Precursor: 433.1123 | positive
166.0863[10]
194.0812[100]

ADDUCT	[M+H]+
FORMULA	C21H25BrN2O3
FRAGMENTS	194.0812 C10H12NO3+, 166.0863 C9H12NO2+
SMILES	c1cc(C2CCN(C(=O)C(C)(O)Cn3ccc(C)cc3=O)CC2)ccc1Br
INSTRUMENT	Orbitrap ID-X
COLLISION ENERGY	NCE 15
